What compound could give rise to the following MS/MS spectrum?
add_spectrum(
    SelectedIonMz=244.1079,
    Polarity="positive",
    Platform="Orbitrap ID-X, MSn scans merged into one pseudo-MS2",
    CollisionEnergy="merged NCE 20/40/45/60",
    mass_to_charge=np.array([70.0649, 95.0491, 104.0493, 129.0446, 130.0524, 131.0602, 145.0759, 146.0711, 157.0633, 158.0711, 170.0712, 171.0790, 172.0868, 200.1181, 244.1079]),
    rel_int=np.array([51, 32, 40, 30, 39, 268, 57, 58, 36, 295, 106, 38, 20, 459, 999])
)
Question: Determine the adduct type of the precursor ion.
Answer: [M+H]+
Question: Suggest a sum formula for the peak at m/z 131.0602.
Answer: C8H7N2+
Question: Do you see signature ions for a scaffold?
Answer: 70.0649 = pyrrolinium (proline/pyrrolidine immonium)
Question: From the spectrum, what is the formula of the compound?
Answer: C13H13N3O2
Question: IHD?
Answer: 9
Question: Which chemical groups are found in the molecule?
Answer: carboxylic acid, benzene ring, pyrrolidine, pyrimidine
Question: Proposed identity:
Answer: 1-(quinazolin-4-yl)pyrrolidine-2-carboxylic acid
Question: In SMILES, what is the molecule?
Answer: O=C(O)C1CCCN1c1ncnc2ccccc12
